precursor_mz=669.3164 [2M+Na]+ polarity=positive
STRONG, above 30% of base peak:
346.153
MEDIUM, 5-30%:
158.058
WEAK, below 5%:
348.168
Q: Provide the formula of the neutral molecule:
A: C19H21N3O2
Q: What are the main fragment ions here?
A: 346.153 C19H21N3NaO2+, 158.058 C8H9NNaO+
Q: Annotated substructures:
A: amide, benzene ring, pyridine, indole
Q: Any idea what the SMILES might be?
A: CCn1cc(C(=O)NCc2c(C)cc(C)[nH]c2=O)c2ccccc21
Q: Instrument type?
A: Bruker timsTOF Pro 2
Q: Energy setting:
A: 40 eV
Q: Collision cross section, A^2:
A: 252.6
